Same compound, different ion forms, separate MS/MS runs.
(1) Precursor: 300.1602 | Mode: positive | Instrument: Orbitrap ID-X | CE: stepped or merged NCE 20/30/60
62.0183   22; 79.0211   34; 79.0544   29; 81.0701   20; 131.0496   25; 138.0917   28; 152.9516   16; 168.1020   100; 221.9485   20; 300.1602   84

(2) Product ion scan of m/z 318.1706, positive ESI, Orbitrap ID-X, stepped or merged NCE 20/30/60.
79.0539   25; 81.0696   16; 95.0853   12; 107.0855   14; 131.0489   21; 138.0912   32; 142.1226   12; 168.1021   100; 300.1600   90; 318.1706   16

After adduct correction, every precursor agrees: 317.1635 from 300.1602 as [M+H-H2O]+, 317.1633 from 318.1706 as [M+H]+.
Formula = C18H23NO4
Fragments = from the [M+H-H2O]+ precursor, 168.1020 C9H14NO2+, 138.0917 C8H12NO+, 131.0496 C9H7O+, 81.0701 C6H9+, 79.0544 C6H7+
Smiles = O=C(O)C(CC(=O)N1CCC2(CCOCC2)C1)c1ccccc1
